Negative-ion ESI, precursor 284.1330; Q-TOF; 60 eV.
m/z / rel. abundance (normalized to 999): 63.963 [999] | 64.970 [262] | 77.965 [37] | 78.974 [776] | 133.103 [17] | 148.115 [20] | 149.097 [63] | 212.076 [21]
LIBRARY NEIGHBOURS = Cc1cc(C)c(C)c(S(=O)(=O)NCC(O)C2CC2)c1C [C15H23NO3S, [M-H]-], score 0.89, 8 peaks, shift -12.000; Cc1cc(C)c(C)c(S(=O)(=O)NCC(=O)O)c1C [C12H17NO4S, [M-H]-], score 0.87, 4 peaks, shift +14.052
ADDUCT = [M-H]-
NEUTRAL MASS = 285.1399
FORMULA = C14H23NO3S
FRAGMENTS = 78.974 HNO2S-, 64.970 HO2S-, 63.963 O2S-
SMILES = CCC(CO)NS(=O)(=O)c1c(C)c(C)cc(C)c1C
